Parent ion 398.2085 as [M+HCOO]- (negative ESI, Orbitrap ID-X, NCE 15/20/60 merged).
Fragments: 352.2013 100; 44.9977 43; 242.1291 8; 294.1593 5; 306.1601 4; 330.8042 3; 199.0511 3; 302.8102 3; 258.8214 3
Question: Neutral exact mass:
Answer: 353.2103
Question: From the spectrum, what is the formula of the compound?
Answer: C21H27N3O2
Question: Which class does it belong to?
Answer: Aminoquinolines and derivatives
Question: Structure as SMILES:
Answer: Cc1cc(N2CCOCC2)nc2ccc(NC(=O)C3CCCCC3)cc12
